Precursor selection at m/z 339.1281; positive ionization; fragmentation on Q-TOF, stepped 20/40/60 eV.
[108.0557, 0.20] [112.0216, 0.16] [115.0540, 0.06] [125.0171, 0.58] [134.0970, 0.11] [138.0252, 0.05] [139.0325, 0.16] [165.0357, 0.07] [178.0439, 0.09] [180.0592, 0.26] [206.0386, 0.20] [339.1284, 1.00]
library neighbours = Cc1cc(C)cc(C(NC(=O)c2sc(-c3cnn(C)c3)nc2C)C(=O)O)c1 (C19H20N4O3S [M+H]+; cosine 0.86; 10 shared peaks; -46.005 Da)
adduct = [M+H]+
neutral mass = 338.1201
formula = C18H18N4OS
fragments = 206.0386 C9H8N3OS+; 180.0592 C8H10N3S+; 125.0171 C5H5N2S+
smiles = Cc1nc(-c2cnn(C)c2)sc1C(=O)NC1(c2ccccc2)CC1
name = 4-methyl-2-(1-methyl-1H-pyrazol-4-yl)-N-(1-phenylcyclopropyl)-1,3-thiazole-5-carboxamide
